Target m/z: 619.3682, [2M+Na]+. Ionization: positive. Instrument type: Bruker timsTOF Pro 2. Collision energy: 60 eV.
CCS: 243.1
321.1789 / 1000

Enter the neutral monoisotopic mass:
298.1893
Neutral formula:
C15H26N2O4
Exercise: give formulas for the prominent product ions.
321.1789 C15H26N2NaO4+
